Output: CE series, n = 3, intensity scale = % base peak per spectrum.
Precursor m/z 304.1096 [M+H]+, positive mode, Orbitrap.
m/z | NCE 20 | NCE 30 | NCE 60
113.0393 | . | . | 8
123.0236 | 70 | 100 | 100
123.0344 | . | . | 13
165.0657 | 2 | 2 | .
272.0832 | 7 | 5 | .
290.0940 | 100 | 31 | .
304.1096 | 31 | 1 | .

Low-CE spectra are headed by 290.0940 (C14H13FN3O3+); high-CE spectra are headed by 123.0236 (C7H4FO+).
Exercise: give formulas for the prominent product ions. 290.0940 C14H13FN3O3+; 123.0236 C7H4FO+. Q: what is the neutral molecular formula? C15H14FN3O3. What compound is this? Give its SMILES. COC(=O)c1n[nH]c2c1CN(C(=O)c1ccccc1F)CC2.
